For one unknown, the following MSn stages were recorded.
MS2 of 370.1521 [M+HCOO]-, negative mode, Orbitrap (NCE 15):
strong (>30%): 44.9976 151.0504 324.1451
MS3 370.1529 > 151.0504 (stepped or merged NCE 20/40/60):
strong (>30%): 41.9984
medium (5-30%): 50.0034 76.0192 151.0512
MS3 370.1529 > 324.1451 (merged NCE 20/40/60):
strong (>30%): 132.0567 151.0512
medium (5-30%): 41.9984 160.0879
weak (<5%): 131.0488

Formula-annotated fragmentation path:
C18H20N5O4- -(C11H13N3O2)-> C7H7N2O2-
C18H20N5O4- -(CH2O2)-> C17H18N5O2-
- Assigned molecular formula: C17H19N5O2
- Annotation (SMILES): CCn1c(CCNC(=O)c2ccc(OC)nc2)nc2cccnc21
